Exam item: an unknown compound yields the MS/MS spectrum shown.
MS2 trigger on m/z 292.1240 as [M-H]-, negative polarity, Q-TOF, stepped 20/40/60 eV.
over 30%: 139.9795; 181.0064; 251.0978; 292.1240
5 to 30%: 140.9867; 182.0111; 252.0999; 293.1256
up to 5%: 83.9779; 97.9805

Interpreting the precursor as [M-H]- gives M = 292.1240 + 1.0073, i.e. 293.1313 Da.
20 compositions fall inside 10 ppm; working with C13H19N5OS (+0.8 ppm; RDBE 7).
Major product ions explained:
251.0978 C11H15N4OS-, loss of acetonitrile (C2H3N)
181.0064 C5H3N5OS-, loss of C8H15
The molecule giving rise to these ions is Cc1nn2c(SCC3CCCCCC3)nnc2nc1O (C13H19N5OS).
